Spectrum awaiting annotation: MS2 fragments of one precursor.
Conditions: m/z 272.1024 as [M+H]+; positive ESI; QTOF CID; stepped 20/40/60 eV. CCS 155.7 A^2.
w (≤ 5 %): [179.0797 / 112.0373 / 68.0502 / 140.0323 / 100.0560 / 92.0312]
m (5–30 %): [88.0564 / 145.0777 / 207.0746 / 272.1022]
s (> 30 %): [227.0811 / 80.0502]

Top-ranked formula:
C9H13F4N3O2
Structure, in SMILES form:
C(C(=O)NCC(F)(F)F)N1CC(F)CC1C(N)=O
